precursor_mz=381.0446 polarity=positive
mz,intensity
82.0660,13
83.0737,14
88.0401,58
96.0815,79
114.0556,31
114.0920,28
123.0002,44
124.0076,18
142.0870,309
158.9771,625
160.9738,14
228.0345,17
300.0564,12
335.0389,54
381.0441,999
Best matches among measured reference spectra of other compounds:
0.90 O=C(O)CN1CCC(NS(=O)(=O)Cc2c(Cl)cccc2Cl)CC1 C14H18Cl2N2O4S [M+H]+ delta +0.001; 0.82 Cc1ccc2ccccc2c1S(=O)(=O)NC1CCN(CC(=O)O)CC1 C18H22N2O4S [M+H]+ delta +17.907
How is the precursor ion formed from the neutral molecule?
[M+H]+
Which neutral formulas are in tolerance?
C15H13ClF4N2OS (0.0 ppm), C14H18Cl2N2O4S (+2.3 ppm), C15H15F3O4S2 (+2.5 ppm), C17H14Cl2F4O (+4.1 ppm), C17H9F4N2O2P (+9.3 ppm); 200 CHNOPSFCl formulas within 10 ppm
Anyone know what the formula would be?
C14H18Cl2N2O4S
Assigned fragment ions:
335.0389 C13H17Cl2N2O2S+; 142.0870 C7H12NO2+; 123.0002 C7H4Cl+; 114.0556 C5H8NO2+; 96.0815 C6H10N+; 88.0401 C3H6NO2+
How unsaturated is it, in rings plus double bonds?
6
Structure, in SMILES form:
O=C(O)CN1CCC(NS(=O)(=O)Cc2cc(Cl)cc(Cl)c2)CC1
Instrument:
Bruker timsTOF Pro 2
Which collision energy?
stepped 20/40/60 eV
Collision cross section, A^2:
184.0
